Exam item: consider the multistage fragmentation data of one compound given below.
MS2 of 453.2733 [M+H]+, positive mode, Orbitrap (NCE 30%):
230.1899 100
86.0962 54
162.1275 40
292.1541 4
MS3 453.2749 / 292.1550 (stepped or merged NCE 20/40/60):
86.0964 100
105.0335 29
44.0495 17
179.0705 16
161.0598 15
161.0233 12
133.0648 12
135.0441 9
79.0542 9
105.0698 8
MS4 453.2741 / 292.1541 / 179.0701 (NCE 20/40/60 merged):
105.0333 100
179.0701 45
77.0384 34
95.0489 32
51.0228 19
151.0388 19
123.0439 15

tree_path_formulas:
C27H37N2O4+, minus C11H15N gives C16H22NO4+, minus C6H11NO gives C10H11O3+
What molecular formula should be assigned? C27H36N2O4. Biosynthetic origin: Terpenoids > Diterpenoids > Abietane diterpenoids. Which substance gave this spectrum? Repaglinide. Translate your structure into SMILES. CCOc1cc(CC(=O)NC(CC(C)C)c2ccccc2N2CCCCC2)ccc1C(=O)O. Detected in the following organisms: Salvia regla.
